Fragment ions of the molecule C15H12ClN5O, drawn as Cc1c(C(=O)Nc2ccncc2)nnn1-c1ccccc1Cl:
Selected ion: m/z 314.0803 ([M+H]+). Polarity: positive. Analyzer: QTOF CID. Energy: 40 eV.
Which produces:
strong (>30%): 121.0402 152.0265 164.0267
medium (5-30%): 79.0415 95.0606 105.0451 107.0608 111.0000 192.0215 222.1030 223.1080 242.0486 243.0554 250.0979
